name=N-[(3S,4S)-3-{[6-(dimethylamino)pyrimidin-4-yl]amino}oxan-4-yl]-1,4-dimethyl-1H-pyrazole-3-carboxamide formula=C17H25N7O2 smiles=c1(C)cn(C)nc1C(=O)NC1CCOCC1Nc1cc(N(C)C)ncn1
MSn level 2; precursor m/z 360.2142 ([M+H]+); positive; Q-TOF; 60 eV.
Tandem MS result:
123.0563 -- 100 (C6H7N2O+)
95.0613 -- 22 (C5H7N2+)
139.0988 -- 19 (C6H11N4+)
165.1142 -- 18 (C8H13N4+)
191.1303 -- 15 (C10H15N4+)
151.0988 -- 14 (C7H11N4+)
176.1073 -- 10
163.0984 -- 8 (C8H11N4+)
CCS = 189.7
